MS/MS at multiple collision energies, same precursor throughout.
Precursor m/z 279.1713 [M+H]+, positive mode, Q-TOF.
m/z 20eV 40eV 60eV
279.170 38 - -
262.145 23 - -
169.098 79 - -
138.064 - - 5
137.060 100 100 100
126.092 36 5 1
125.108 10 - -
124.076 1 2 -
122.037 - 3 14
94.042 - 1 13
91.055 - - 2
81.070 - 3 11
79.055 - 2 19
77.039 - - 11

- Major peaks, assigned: 262.145 C15H20NO3+; 169.098 C8H13N2O2+; 137.060 C8H9O2+; 126.092 C7H12NO+; 125.108 C7H13N2+; 122.037 C7H6O2+; 94.042 C6H6O+; 81.070 C6H9+
- What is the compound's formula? C15H22N2O3
- In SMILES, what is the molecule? CCc1cc(C)c(C(=O)N2CCCC(CC(N)=O)C2)o1
